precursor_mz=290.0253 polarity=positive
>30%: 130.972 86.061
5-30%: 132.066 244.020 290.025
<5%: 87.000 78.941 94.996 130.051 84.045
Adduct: [M+H]+
Candidate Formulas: C11H12ClNO4S (+1.6 ppm), C7H10F3N3O2S2 (+4.7 ppm), C17H7NO2S (-6.0 ppm), C10HF2N7O2 (+7.1 ppm); 51 CHNOPSFCl formulas within 10 ppm
Formula: C11H12ClNO4S
Smiles: O=C(O)C1CN(C(=O)Cc2ccc(Cl)s2)CCO1
Name: 4-[2-(5-chlorothiophen-2-yl)acetyl]morpholine-2-carboxylic acid
Instrument: Bruker timsTOF Pro 2
Collision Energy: stepped 20/40/60 eV
Ccs: 159.3
